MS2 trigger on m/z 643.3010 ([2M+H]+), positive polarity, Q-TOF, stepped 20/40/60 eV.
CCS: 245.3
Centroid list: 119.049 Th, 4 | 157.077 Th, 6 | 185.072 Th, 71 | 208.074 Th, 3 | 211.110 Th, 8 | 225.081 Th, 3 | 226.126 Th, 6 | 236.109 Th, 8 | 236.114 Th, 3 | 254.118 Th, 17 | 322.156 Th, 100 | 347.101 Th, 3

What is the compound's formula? C19H19N3O2. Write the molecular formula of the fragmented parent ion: C38H39N6O4+. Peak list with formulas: 322.156 C19H20N3O2+, 254.118 C16H16NO2+, 236.109 C16H14NO+, 208.074 C14H10NO+, 185.072 C11H9N2O+, 157.077 C10H9N2+, 119.049 C8H7O+. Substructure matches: amide, benzene ring, pyrazole. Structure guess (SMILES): CCOc1ccccc1NC(=O)c1ccc(Cn2cccn2)cc1.
